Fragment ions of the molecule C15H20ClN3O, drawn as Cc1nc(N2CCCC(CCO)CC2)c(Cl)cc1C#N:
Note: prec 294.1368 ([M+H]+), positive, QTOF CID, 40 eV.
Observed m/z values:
Dominant (above 30% of base peak): 180.0329 [C8H7ClN3+]
Intermediate (5-30%): 67.0549 [C5H7+]; 79.0549 [C6H7+]; 81.0702 [C6H9+]; 151.0064 [C7H4ClN2+]; 168.0324 [C7H7ClN3+]; 194.0483 [C9H9ClN3+]
Minor (below 5%): 109.1013 [C8H13+]; 206.0481 [C10H9ClN3+]
CCS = 166.8
